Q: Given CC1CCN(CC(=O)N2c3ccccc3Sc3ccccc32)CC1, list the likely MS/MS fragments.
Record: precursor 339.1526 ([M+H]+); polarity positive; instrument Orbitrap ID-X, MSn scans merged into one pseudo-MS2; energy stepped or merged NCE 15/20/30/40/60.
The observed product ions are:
over 30%:
112.1118 [C7H14N+] 339.1525 [C20H23N2OS+]
5 to 30%:
41.0386 [C3H5+] 42.0338 [C2H4N+] 44.0494 [C2H6N+] 55.0542 [C4H7+] 69.0697 [C5H9+] 70.0649 [C4H8N+]
